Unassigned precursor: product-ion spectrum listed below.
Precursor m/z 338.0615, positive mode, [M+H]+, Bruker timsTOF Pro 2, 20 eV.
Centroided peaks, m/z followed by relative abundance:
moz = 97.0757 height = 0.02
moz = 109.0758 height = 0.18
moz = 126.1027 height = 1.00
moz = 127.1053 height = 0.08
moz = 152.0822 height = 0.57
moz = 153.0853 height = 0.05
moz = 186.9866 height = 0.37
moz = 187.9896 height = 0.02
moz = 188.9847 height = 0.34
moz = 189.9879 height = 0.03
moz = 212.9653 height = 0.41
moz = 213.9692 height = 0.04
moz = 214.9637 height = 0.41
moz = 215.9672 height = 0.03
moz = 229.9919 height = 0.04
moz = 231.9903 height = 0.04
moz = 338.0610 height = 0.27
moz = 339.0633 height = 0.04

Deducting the [M+H]+ adduct from the precursor gives 338.0615 - 1.0073 = 337.0542 Da.
Elemental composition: C13H16BrN5O, +1.2 ppm, RDBE 8.
Peak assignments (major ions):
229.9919 C7H9BrN3O+, loss of C6H8N2
212.9653 C7H6BrN2O+, loss of C6H11N3
186.9866 C6H8BrN2+, loss of C7H9N3O
152.0822 C7H10N3O+, loss of C6H7BrN2
126.1027 C6H12N3+, loss of C7H5BrN2O
109.0758 C6H9N2+, loss of C7H8BrN3O
The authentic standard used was 1-(5-bromo-6-methylpyridin-2-yl)-3-[2-(1-methyl-1H-pyrazol-5-yl)ethyl]urea, C13H16BrN5O, SMILES C(CNC(=O)Nc1ccc(Br)c(C)n1)c1ccnn1C.
